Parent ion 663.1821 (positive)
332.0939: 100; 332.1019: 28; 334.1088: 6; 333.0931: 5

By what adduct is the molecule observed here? [2M+H]+. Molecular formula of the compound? C17H17NO4S. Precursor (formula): C34H35N2O8S2+. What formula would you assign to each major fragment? 332.0939 C17H18NO4S+. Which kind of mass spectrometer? Bruker timsTOF Pro 2. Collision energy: 20 eV. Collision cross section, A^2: 239.5.
